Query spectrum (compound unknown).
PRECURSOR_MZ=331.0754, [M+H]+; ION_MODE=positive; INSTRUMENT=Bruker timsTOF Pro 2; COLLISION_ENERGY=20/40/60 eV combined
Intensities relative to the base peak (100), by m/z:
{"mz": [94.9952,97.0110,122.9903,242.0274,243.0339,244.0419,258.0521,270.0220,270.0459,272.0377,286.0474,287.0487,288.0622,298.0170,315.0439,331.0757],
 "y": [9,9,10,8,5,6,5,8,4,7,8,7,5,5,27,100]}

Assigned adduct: [M+H]+. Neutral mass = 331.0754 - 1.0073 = 330.0681 Da.
There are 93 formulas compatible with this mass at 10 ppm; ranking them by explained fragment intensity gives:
C16H14N2O4S +2.1 ppm, 77%
C8H16ClFN6O3S +1.2 ppm, 69%
C14H16F2N2OS2 +2.8 ppm, 68%
Consensus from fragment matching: C16H14N2O4S (+2.1 ppm error, RDBE 11).
Consistent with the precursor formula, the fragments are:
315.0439 C15H11N2O4S+, loss of CH4
287.0487 C14H11N2O3S+, loss of C2H4O
272.0377 C14H10NO3S+, loss of C2H5NO
270.0220 C14H8NO3S+, loss of C2H7NO
244.0419 C13H10NO2S+, loss of C3H5NO2
243.0339 C13H9NO2S+, loss of C3H6NO2
242.0274 C13H8NO2S+, loss of C3H7NO2
All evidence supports C16H14N2O4S with the connectivity COc1ccc(-c2nc(-c3cc(C(N)=O)co3)cs2)cc1OC.
